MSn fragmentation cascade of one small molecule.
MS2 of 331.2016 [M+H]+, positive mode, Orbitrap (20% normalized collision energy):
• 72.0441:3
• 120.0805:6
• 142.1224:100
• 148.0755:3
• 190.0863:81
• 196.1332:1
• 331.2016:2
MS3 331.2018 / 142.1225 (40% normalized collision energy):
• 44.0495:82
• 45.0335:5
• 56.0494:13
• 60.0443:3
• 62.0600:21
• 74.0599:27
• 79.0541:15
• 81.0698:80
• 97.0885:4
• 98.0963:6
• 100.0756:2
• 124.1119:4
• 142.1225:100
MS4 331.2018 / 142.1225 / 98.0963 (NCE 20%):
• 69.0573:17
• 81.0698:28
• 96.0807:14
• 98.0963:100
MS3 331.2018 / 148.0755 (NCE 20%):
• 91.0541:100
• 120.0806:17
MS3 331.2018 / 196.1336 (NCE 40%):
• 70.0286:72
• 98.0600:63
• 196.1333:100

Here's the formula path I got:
C19H27N2O3+, minus C11H11NO2 gives C8H16NO+, minus C2H4O gives C6H12N+
C19H27N2O3+, minus C10H17NO2 gives C9H10NO+
C19H27N2O3+, minus C8H9NO gives C11H18NO2+
{"formula": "C19H26N2O3", "smiles": "O=C(Cc1ccccc1)NCCC(=O)N1CCOC2CCCCC21"}
